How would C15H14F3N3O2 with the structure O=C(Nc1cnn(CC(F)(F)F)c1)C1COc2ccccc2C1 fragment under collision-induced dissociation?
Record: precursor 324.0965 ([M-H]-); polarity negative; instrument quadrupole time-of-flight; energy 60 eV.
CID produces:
high, above 30% of base peak: m/z 133.0660 [C9H9O-] 119.0505 [C8H7O-]
mid, 5-30%: m/z 117.0339 [C8H5O-] 131.0491 [C9H7O-] 108.0203 [C4H2N3O-]
low, below 5%: m/z 147.0453 [C9H7O2-] 105.0717 107.0505 [C7H7O-] 93.0328 [C6H5O-] 106.0466 132.0580
Ion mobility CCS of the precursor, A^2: 186.4
